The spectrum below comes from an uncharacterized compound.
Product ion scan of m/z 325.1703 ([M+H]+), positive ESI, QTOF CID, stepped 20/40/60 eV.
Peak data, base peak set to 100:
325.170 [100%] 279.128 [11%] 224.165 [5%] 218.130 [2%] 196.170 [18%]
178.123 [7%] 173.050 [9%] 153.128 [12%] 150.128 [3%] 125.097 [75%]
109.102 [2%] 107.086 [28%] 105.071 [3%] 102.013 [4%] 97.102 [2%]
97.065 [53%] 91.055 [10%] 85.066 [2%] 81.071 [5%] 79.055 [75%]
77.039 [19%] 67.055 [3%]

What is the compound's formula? C15H24N4O2S. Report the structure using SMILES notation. C1CCC2(C1)C(OCC)CC2N(C)CC(=O)Nc1nncs1. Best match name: 2-({3-ethoxyspiro[3.4]octan-1-yl}(methyl)amino)-N-(1,3,4-thiadiazol-2-yl)acetamide.
